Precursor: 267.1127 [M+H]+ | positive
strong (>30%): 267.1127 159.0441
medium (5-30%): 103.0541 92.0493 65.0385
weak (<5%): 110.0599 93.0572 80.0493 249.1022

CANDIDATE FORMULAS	C16H14N2O2 (-0.4 ppm), C8H18N4O4S (+2.1 ppm), C11H15ClN6 (+2.8 ppm), C11H17F3N2S (-3.9 ppm); 12 CHNOPSFCl formulas within 5 ppm
FORMULA	C16H14N2O2
RDBE	11
SMILES	Cc1cccc2cc(C(=O)NCc3cccnc3)oc12
INSTRUMENT	Orbitrap ID-X
COLLISION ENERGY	NCE 15/20/45/60 merged
